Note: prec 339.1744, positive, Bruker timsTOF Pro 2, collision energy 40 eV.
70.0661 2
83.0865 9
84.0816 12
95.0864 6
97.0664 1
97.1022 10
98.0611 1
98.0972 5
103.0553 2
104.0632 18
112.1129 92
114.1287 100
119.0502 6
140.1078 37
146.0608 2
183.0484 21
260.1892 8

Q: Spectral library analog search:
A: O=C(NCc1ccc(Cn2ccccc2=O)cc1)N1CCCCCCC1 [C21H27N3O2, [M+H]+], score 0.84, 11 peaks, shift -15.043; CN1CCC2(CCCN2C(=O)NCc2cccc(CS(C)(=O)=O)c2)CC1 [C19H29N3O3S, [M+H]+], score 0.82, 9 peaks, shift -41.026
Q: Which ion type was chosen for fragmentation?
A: [M+H]+
Q: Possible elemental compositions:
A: C7H22ClF3N10 (+0.5 ppm), C17H26N2O3S (+2.1 ppm), C15H31O4PS (-2.8 ppm), C15H25F3N2OS (+9.3 ppm); 44 CHNOPSFCl formulas within 10 ppm
Q: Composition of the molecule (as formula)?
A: C17H26N2O3S
Q: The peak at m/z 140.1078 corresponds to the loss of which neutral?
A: C9H13NO2S
Q: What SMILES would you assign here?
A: c1(CNC(=O)N2CCCC(C)CC2)cccc(CS(C)(=O)=O)c1
